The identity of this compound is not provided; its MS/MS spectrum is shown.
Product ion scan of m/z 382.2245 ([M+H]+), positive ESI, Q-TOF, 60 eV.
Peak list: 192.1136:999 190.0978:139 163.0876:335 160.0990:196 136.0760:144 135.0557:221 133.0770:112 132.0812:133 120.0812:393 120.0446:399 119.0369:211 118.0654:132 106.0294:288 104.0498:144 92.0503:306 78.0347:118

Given [M+H]+, one obtains M = 382.2245 - 1.0073 = 381.2172 Da.
Mass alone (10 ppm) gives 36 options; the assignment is C21H27N5O2, error +2.0 ppm, RDBE 11.
Reading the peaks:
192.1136 C10H14N3O+, loss of C11H14N2O
163.0876 C9H11N2O+, loss of C12H17N3O
160.0990 C10H12N2+, loss of C11H16N3O2
135.0557 C7H7N2O+, loss of C14H21N3O
120.0812 C8H10N+, loss of C13H18N4O2
120.0446 C7H6NO+, loss of C14H22N4O
106.0294 C6H4NO+, loss of C15H24N4O
104.0498 C7H6N+, loss of C14H22N4O2
92.0503 C6H6N+, loss of C15H22N4O2
Fragment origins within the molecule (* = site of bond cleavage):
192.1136 *CNC(=O)c1ccc(CN(C)C)nc1
163.0876 *C(=O)c1ccc(CN(C)C)nc1
160.0990 *N1CCN(c2ccccc2)CC1
120.0446 *Cc1ccc(C(*)=O)cn1
The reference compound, CN(C)Cc1ccc(C(=O)NCC(=O)N2CCN(c3ccccc3)CC2)cn1, has the formula C21H27N5O2.
